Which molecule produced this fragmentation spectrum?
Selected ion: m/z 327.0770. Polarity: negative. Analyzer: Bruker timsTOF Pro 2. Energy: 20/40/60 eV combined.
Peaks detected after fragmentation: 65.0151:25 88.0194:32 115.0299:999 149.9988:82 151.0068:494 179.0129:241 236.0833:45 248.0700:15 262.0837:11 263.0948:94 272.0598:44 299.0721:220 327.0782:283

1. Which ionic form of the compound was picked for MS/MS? [M-H]-
2. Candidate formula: C15H13ClN6O
3. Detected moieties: amide; benzene ring; pyridine; aryl chloride
4. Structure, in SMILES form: n1ncn(-c2ccc(C(=O)Nc3ccc(C)nc3C)c(Cl)c2)n1
